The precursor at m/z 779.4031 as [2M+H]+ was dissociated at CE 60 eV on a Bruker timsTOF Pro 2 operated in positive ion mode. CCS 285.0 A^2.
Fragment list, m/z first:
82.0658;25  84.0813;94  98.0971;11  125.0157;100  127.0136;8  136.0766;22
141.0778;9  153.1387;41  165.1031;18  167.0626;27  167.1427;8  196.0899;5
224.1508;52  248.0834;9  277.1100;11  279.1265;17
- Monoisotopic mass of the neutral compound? 389.1982
- Give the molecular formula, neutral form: C20H28ClN5O
- Rings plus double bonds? 9
- Groups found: amide, secondary amine, benzene ring, piperidine, aryl chloride
- Output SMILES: c1(Cl)ccccc1C(C(C)C)N(C)C(=O)c1nnn(C2CCNCC2)c1C
